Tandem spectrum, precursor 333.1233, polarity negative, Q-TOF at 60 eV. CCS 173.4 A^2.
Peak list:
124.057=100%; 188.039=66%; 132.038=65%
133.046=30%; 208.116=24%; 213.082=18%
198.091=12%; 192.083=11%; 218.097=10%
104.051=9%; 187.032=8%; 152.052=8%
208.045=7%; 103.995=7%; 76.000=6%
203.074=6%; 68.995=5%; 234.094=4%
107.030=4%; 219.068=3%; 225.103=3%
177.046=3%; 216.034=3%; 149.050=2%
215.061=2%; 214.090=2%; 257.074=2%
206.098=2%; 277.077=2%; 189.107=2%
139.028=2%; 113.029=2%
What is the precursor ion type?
[M-H]-
Elemental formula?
C15H18F4N2O2
Putative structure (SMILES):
Cc1c(F)cc(C(=O)NCC(F)(F)F)cc1NC(=O)C(C)(C)C
